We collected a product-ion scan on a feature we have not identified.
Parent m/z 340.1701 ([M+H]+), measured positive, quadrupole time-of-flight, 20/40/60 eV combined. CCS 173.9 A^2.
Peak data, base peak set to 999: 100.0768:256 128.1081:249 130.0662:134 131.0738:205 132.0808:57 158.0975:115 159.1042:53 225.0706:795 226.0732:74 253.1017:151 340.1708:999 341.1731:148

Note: [M+H]+ assumed; M = 340.1701 - 1.0073 = 339.1628 Da.
Accurate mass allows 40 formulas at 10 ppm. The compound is C16H25N3O3S (+3.4 ppm, 6 rings plus double bonds).
Product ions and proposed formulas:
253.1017 C12H17N2O2S+, loss of morpholine (C4H9NO)
225.0706 C10H13N2O2S+, loss of C6H13NO
131.0738 C9H9N+, loss of C7H17N2O3S
128.1081 C7H14NO+, loss of C9H12N2O2S
100.0768 C5H10NO+, loss of C11H16N2O2S; methylene-morpholinium
The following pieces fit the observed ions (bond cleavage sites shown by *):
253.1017 *CCCN1CCc2ccc(S(=O)(=O)NC)cc21
225.0706 *CN1CCc2ccc(S(=O)(=O)NC)cc21
131.0738 *CN1CCc2ccc(*)cc21
128.1081 *CCCN1CCOCC1
Structure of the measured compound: N-methyl-1-[3-(morpholin-4-yl)propyl]-2,3-dihydro-1H-indole-6-sulfonamide, C16H25N3O3S, CNS(=O)(=O)c1ccc2c(c1)N(CCCN1CCOCC1)CC2.
